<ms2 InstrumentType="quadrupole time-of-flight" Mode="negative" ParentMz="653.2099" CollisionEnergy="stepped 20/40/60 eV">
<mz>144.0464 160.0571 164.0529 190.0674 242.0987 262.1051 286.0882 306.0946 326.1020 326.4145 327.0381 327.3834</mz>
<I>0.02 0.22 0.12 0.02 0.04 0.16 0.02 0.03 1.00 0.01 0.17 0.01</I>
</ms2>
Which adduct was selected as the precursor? [2M-H]-. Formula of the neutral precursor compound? C16H16F3NO3. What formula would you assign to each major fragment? 262.1051 C15H14F2NO-, 242.0987 C15H13FNO-, 164.0529 C6H8F2NO2-, 160.0571 C10H7FN-. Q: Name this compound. rac-(3R,4R)-4-(difluoromethyl)-1-(5-fluoro-2,3-dihydro-1H-indene-1-carbonyl)pyrrolidine-3-carboxylic acid. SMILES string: O=C(O)C1CN(C(=O)C2CCc3cc(F)ccc32)CC1C(F)F.
